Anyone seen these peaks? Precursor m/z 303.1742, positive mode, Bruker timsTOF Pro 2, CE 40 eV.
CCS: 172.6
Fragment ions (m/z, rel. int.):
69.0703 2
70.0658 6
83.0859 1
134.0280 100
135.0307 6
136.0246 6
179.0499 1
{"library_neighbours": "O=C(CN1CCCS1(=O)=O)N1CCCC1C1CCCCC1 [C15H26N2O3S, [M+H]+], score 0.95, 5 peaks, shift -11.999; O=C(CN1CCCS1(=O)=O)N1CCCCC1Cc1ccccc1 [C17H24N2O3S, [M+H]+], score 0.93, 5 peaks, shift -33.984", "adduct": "[M+H]+", "formula": "C14H26N2O3S", "groups": "amide, sulfonamide, pyrrolidine", "smiles": "CC(C)(C)CC1CCCN1C(=O)CN1CCCS1(=O)=O"}
